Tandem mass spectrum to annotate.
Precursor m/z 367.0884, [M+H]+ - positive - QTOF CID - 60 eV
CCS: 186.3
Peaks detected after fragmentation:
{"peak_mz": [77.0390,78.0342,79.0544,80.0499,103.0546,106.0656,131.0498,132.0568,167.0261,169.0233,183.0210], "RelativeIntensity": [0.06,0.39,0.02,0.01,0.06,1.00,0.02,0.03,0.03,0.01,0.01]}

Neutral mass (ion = [M+H]+): 367.0884 - 1.0073 = 366.0811 Da.
formula_candidates=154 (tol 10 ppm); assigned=C17H19ClN2O3S; error=+1.7 ppm; rdbe=9
MS2 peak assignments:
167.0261 C9H8ClO+, loss of C8H12N2O2S
106.0656 C7H8N+, loss of C10H12ClNO3S
103.0546 C8H7+, loss of C9H13ClN2O3S
78.0342 C5H4N+, loss of C12H16ClNO3S
77.0390 C6H5+, loss of C11H15ClN2O3S; phenyl
Interpreted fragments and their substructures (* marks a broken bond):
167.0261 *c1cc(Cl)c2c(c1)CC(C)O2
106.0656 *C(C)c1ccccn1
78.0342 *c1ccccn1
Confirmed: CC1Cc2cc(S(=O)(=O)N(C)C(C)c3ccccn3)cc(Cl)c2O1 (C17H19ClN2O3S).
